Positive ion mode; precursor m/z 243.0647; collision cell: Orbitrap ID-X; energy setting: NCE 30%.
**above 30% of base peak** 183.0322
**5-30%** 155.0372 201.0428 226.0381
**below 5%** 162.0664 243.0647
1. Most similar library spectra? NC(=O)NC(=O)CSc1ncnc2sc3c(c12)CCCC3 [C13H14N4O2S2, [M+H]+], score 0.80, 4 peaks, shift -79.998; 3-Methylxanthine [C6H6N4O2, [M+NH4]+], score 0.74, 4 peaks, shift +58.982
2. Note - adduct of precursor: [M+H]+
3. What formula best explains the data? C9H11ClN4O2
4. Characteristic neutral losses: H3N (ammonia) to 226.0381
5. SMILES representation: N=C1CCCN1Cc1nc(O)nc(O)c1Cl
6. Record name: Tipiracil
